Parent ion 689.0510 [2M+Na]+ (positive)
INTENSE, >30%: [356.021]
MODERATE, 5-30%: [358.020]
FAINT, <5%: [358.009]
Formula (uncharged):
C13H13F2NO3S2
MS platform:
Bruker timsTOF Pro 2
CE:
20 eV
CCS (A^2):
232.3
